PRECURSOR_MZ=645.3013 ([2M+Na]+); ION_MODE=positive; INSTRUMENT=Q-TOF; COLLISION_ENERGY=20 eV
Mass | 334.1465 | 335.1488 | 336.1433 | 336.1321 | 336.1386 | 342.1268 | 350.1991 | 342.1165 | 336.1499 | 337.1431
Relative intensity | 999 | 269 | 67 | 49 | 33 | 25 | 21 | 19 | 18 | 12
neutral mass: 311.1555
formula: C16H25NO3S
